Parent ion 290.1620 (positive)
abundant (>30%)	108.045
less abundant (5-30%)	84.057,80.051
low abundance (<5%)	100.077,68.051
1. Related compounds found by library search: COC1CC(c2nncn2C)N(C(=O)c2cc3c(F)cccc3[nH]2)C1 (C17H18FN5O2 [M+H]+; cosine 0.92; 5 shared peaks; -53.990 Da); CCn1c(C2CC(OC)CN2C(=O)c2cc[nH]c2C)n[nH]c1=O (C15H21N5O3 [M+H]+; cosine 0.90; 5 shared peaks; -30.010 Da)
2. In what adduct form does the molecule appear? [M+H]+
3. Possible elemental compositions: C9H22F3N5S (-0.3 ppm), C14H19N5O2 (+2.9 ppm), C14H27NOS2 (+4.6 ppm), C13H23NO6 (+7.6 ppm); 13 CHNOPSFCl formulas within 10 ppm
4. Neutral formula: C14H19N5O2
5. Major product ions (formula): 108.045 C6H6NO+; 100.077 C5H10NO+; 84.057 C3H6N3+; 80.051 C5H6N+
6. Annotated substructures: amide; methoxy; pyrrolidine
7. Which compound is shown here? 3-[(2S,4R)-4-methoxy-1-(2-methyl-1H-pyrrole-3-carbonyl)pyrrolidin-2-yl]-4-methyl-4H-1,2,4-triazole
8. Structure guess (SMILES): COC1CC(c2nncn2C)N(C(=O)c2cc[nH]c2C)C1
9. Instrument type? Bruker timsTOF Pro 2
10. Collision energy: 60 eV
